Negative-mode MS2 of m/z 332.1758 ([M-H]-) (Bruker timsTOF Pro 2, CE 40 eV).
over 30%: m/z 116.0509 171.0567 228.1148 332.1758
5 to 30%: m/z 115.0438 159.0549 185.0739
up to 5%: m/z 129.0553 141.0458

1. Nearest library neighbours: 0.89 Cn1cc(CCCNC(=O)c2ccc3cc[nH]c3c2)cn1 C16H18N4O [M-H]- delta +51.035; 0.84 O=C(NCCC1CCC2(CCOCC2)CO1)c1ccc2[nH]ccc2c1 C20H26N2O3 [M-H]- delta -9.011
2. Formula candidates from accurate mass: C10H25F2N5O5 (+2.1 ppm), C21H23N3O (-3.1 ppm), C8H22F3N9O2 (-5.3 ppm), C8H25ClFN9O2 (+8.1 ppm), C11H24FN9S (-8.6 ppm); 25 CHNOPSFCl formulas within 10 ppm
3. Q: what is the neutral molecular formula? C21H23N3O
4. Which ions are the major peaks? 228.1148 C13H14N3O-, 185.0739 C11H9N2O-, 171.0567 C10H7N2O-, 159.0549 C9H7N2O-, 141.0458 C9H5N2-, 116.0509 C8H6N-, 115.0438 C8H5N-
5. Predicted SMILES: O=C(NCCCN1CCc2ccccc2C1)c1ccc2cc[nH]c2c1
